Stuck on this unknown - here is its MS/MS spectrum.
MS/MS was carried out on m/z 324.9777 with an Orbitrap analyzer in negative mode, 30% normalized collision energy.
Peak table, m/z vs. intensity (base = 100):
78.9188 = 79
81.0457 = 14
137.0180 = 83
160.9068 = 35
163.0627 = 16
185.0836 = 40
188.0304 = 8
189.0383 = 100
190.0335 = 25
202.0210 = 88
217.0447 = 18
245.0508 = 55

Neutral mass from [M-H]-: 324.9777 + 1.0073 = 325.9850 Da.
Allowing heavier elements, C11H11BrN4OS fits at +3.9 ppm (RDBE 8).
With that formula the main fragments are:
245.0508 C11H9N4OS-, loss of hydrogen bromide (BrH)
163.0627 C7H7N4O-, loss of C4H3BrS
160.9068 C4H2BrS-, loss of C7H8N4O
137.0180 C6H5N2S-, loss of C5H5BrN2O
78.9188 Br-, loss of C11H10N4OS; bromide
Cleaved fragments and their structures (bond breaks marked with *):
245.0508 *c1ccc(C(C)=NNC(=O)c2cc(C)[nH]n2)s1
163.0627 *C(C)=NNC(=O)c1cc(C)[nH]n1
160.9068 *c1ccc(Br)s1
137.0180 *NN=C(C)c1ccc(*)s1
Conclusion: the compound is CC(=NNC(=O)c1cc(C)[nH]n1)c1ccc(Br)s1, formula C11H11BrN4OS.
